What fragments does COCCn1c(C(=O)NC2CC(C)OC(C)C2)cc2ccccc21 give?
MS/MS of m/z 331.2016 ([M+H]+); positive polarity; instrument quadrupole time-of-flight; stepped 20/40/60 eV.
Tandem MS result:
strong (>30%): 144.0816 170.0609 176.1078 202.0869
medium (5-30%): 91.0550 115.0551 117.0655 130.0662 142.0662 143.0732 144.0452 174.0921 187.0872 299.1758 331.2019
weak (<5%): 69.0705 89.0392 159.0687 219.1135
Ion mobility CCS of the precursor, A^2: 186.3
